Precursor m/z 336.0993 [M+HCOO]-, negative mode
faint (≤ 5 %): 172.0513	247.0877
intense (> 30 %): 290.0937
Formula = C17H13N3O2
Groups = amide, benzene ring, furan, imidazole
Smiles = O=C(NCc1nc2ccccc2[nH]1)c1coc2ccccc12
Instrument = Orbitrap ID-X
Collision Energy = NCE 20
